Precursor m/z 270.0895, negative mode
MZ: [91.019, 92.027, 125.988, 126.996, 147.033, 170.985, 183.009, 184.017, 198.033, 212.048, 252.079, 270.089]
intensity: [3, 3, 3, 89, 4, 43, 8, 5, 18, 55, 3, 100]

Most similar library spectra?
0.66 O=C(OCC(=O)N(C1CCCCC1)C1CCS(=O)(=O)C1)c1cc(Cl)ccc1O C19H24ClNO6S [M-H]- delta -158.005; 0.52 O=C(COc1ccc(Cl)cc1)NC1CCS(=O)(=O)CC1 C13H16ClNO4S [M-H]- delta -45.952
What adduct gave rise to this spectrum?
[M-H]-
Formulas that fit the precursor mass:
C11H14FN3O4 (-0.2 ppm), C12H18NO4P (-2.1 ppm), C13H18ClNO3 (-2.7 ppm); 11 CHNOPSFCl formulas within 5 ppm
Top-ranked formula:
C13H18ClNO3
MS2 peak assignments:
212.048 C10H11ClNO2-; 198.033 C9H9ClNO2-; 126.996 C6H4ClO-
Elucidated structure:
CCN(CC(C)(C)O)C(=O)c1cc(Cl)ccc1O
MS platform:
Orbitrap ID-X, MSn scans merged into one pseudo-MS2
Energy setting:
stepped or merged NCE 20/30/40/60
